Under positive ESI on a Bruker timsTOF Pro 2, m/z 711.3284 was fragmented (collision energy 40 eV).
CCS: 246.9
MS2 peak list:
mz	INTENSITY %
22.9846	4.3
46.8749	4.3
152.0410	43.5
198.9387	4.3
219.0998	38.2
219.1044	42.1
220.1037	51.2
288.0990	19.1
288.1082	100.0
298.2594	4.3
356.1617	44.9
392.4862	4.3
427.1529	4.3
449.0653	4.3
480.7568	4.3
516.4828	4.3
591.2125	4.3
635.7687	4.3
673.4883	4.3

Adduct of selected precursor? [2M+H]+. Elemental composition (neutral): C18H23F2NO4. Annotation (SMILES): COc1ccc(C(=O)N2CCOCC(F)(F)C2)c(OC2CCCC2)c1.
